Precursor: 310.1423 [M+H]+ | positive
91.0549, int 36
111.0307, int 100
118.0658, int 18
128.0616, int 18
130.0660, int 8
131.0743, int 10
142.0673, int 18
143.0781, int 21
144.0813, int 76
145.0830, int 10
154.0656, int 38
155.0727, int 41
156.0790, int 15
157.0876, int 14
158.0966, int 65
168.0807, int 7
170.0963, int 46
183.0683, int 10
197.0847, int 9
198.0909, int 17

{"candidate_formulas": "C15H15N7O (+3.9 ppm), C12H25ClN3O2P (-7.3 ppm), C12H21F2N3O2S (+9.0 ppm); 33 CHNOPSFCl formulas within 10 ppm", "formula": "C15H15N7O", "precursor_ion": "C15H16N7O+", "fragments": "183.0683 C10H7N4+, 111.0307 C3H3N4O+, 91.0549 C7H7+", "groups": "amide, benzene ring", "smiles": "Cc1ccc(-n2nnc(C(=O)Nc3nnc[nH]3)c2C2CC2)cc1", "instrument": "Bruker timsTOF Pro 2", "collision_energy": "40 eV"}
